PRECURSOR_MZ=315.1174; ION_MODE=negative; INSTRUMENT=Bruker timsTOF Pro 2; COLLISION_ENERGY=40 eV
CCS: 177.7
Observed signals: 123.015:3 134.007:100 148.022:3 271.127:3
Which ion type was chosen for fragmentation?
[M-H]-
Assigned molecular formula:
C17H20N2O2S
Parent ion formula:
C17H19N2O2S-
Fragmentation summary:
271.127 C16H19N2S-, 148.022 C8H6NS-, 134.007 C7H4NS-
Which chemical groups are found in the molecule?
carboxylic acid; tertiary amine; benzene ring; pyrrolidine; thiazole
Putative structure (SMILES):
O=C(O)C1CC2CCCCC2N1Cc1nc2ccccc2s1
Known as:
1-[(1,3-benzothiazol-2-yl)methyl]-octahydro-1H-indole-2-carboxylic acid
